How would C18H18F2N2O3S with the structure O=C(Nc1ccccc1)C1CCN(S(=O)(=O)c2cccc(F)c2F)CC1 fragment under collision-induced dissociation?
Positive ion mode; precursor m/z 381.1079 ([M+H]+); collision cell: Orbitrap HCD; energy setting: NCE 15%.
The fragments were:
**HIGH [over 30%]** 260.0553 [C11H12F2NO2S+] 288.0505 [C12H12F2NO3S+] 303.1013
**MID [5 to 30%]** 94.0652 [C6H8N+] 306.0610 381.1079 [C18H19F2N2O3S+]
**LOW [up to 5%]** 188.0019 206.0087 [C7H6F2NO2S+]
